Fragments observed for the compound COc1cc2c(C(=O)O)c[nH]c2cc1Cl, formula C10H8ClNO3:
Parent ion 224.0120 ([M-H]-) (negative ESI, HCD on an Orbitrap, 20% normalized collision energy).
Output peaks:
Strong [30-100%]	164.9979 [C8H4ClNO-], 180.0213 [C9H7ClNO-], 208.9876 [C9H4ClNO3-], 224.0112 [C10H7ClNO3-]
